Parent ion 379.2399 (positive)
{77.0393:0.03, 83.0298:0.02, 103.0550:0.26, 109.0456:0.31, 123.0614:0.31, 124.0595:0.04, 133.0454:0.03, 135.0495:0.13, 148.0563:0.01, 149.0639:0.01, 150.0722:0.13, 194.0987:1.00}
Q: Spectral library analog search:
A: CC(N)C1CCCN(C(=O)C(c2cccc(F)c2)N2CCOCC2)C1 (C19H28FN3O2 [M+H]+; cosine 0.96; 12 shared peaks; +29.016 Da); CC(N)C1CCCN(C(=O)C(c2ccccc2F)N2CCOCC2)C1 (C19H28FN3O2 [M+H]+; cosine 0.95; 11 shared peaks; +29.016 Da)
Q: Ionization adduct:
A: [M+H]+
Q: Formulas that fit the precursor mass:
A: C23H35ClO2 (+0.2 ppm), C21H31FN2O3 (+2.0 ppm), C15H32FN6O2P (+4.7 ppm), C14H28F2N8O2 (+6.1 ppm), C18H32F6O (-8.2 ppm); 35 CHNOPSFCl formulas within 10 ppm
Q: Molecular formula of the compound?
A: C21H31FN2O3
Q: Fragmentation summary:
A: 194.0987 C11H13FNO+; 150.0722 C9H9FN+; 109.0456 C7H6F+
Q: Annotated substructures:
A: amide; tertiary amine; benzene ring; morpholine; aryl fluoride
Q: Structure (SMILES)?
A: CC(C)CC1CC(NC(=O)C(c2cccc(F)c2)N2CCOCC2)CCO1
Q: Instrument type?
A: Bruker timsTOF Pro 2
Q: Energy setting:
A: 60 eV
Q: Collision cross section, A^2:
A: 197.9
